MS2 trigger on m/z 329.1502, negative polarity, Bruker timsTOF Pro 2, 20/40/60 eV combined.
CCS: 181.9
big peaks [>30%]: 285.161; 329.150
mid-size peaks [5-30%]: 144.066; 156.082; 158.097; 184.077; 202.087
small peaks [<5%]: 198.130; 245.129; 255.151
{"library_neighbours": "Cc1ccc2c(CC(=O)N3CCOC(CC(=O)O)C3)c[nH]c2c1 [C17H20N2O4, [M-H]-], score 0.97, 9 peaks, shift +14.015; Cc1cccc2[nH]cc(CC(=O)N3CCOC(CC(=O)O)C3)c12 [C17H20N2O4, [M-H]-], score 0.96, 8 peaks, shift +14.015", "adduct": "[M-H]-", "candidate_formulas": "C18H22N2O4 (-1.5 ppm), C11H28ClN4O3P (-3.9 ppm), C13H25F3N2O2S (-4.3 ppm), C19H20F2N2O (+9.4 ppm); 49 CHNOPSFCl formulas within 10 ppm", "formula": "C18H22N2O4", "fragments": "285.161 C17H21N2O2-; 184.077 C12H10NO-; 158.097 C11H12N-; 156.082 C11H10N-; 144.066 C6H10NO3-", "neutral_losses": "CO2 (carbon dioxide) to 285.161", "smiles": "CCc1cccc2c(CC(=O)N3CCOC(CC(=O)O)C3)c[nH]c12"}
